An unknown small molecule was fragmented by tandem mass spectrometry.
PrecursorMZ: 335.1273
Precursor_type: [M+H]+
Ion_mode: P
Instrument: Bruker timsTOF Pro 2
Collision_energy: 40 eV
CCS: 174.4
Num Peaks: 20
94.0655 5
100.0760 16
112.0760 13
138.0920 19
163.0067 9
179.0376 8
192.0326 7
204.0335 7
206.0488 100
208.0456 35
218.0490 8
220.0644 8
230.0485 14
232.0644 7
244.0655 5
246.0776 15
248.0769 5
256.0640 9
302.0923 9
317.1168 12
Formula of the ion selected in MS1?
C16H20ClN4O2+
Assign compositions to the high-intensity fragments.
230.0485 C12H9ClN3+, 206.0488 C10H9ClN3+, 138.0920 C8H12NO+, 112.0760 C6H10NO+, 100.0760 C5H10NO+
Can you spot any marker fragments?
100.0760 = methylene-morpholinium
Molecular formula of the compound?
C16H19ClN4O2
Unsaturation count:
9
SMILES:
OCC12COCCN1CCN(c1cnc3cc(Cl)ccc3n1)C2
Known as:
[8-(6-chloroquinoxalin-2-yl)-octahydropyrazino[2,1-c][1,4]oxazin-9a-yl]methanol
